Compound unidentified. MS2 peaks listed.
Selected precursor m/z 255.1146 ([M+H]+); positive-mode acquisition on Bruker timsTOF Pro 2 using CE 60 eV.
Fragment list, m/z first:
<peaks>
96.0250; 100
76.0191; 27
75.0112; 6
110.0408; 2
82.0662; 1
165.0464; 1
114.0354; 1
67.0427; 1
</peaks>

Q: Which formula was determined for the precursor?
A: C12H16FN2O3+
Q: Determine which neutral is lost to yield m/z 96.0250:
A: C7H13NO3
Q: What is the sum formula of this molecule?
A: C12H15FN2O3
Q: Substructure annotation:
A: amide, alcohol, methoxy, pyridine, pyrrolidine, aryl fluoride
Q: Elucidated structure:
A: COC1CC(CO)N(C(=O)c2ccc(F)cn2)C1
